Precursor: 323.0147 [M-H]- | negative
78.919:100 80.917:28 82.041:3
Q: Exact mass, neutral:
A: 324.0222
Q: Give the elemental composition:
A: C12H13BrN4O2
Q: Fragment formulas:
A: 78.919 Br-
Q: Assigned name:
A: 3-bromo-4-methoxy-N-[(1-methyl-1H-1,2,4-triazol-5-yl)methyl]benzamide
Q: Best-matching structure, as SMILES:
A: COc1ccc(C(=O)NCc2ncnn2C)cc1Br
Q: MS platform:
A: Bruker timsTOF Pro 2
Q: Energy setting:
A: 40 eV
Q: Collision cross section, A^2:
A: 167.6
